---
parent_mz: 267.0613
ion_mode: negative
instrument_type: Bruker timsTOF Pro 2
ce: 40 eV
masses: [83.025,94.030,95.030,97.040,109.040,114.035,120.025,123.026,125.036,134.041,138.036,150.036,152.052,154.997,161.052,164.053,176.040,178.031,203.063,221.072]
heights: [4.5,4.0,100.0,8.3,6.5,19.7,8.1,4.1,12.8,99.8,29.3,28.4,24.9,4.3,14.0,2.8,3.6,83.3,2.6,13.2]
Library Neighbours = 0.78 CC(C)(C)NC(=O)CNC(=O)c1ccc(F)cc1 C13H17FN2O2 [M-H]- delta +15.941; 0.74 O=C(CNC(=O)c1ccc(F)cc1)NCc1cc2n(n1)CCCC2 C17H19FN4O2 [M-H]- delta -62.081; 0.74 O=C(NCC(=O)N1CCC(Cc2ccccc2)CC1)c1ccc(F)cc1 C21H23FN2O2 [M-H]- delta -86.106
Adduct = [M-H]-
Formula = C12H13FN2O2S
Fragments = 178.031 C9H5FNO2-, 134.041 C8H5FN-, 95.030 C6H4F-
Groups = amide, thioether, benzene ring, aryl fluoride
Smiles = O=C(CNC(=O)c1ccc(F)cc1)NC1CSC1
